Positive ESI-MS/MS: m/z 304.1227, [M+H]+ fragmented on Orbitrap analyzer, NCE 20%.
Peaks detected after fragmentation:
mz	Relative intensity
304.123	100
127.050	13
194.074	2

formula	C14H17N5OS
groups	amide, pyrrolidine, imidazole, thiazole
smiles	Cn1cnc(C(=O)N2CC3CN(c4nccs4)CC3C2)c1
name	2-[5-(1-methyl-1H-imidazole-4-carbonyl)-octahydropyrrolo[3,4-c]pyrrol-2-yl]-1,3-thiazole
